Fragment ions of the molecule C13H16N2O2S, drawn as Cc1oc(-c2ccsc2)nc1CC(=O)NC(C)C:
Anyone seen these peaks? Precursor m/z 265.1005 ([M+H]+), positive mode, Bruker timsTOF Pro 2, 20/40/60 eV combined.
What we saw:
178.033 100 C9H8NOS+
265.101 82 C13H17N2O2S+
205.044 73 C10H9N2OS+
110.007 68
206.031 39
110.993 24
180.049 9 C9H10NOS+
223.054 8 C10H11N2O2S+
82.995 3 C4H3S+
